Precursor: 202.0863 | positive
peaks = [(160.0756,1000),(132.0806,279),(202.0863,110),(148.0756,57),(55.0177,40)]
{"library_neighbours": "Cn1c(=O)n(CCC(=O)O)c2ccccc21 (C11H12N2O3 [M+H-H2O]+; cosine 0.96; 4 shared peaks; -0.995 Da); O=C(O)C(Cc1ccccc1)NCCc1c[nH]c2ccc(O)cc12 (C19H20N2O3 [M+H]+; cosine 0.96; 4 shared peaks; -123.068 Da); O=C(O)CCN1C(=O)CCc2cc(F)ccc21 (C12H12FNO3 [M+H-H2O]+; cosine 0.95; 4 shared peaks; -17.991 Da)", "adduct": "[M+H-H2O]+", "formula": "C12H13NO3", "fragments": "160.0756 C10H10NO+; 148.0756 C9H10NO+; 132.0806 C9H10N+; 55.0177 C3H3O+", "smiles": "O=C(O)CCN1C(=O)CCc2ccccc21", "instrument": "Orbitrap ID-X", "collision_energy": "NCE 20%"}
